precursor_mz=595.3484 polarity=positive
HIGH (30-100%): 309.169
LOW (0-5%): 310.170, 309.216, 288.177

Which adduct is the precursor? [2M+Na]+. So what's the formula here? C16H22N4O. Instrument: Bruker timsTOF Pro 2. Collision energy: 40 eV. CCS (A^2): 281.3.
